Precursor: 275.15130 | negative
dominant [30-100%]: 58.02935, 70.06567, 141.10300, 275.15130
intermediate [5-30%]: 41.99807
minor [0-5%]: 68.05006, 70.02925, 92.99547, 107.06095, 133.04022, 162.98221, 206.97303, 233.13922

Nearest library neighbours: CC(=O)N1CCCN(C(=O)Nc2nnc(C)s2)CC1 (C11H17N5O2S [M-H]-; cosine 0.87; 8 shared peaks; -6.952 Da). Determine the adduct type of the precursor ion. [M-H]-. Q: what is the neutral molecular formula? C14H20N4O2. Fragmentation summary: 141.10300 C7H13N2O-, 70.06567 C4H8N-, 70.02925 C3H4NO-, 58.02935 C2H4NO-, 41.99807 CNO-. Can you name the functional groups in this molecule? amide, urea, pyridine. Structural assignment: CC(=O)N1CCCN(C(=O)Nc2ccncc2C)CC1. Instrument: Orbitrap ID-X. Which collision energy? merged NCE 20/30/60.
